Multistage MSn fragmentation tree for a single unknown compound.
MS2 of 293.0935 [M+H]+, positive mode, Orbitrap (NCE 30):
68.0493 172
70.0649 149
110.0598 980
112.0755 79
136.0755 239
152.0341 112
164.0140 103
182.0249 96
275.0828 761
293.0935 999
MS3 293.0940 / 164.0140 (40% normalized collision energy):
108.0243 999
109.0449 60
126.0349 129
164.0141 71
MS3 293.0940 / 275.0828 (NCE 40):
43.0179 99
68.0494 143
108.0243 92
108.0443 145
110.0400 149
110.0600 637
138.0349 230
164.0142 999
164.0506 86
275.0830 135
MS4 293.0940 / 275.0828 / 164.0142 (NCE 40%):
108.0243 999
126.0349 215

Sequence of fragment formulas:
C14H14FN2O4+, minus C6H11NO2 gives C8H3FNO2+
C14H14FN2O4+, minus H2O gives C14H12FN2O3+, minus C6H9NO gives C8H3FNO2+
Empirical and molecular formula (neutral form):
C14H13FN2O4
Give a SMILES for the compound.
Cc1noc(C)c1CC(=O)Nc1ccc(F)c(C(=O)O)c1
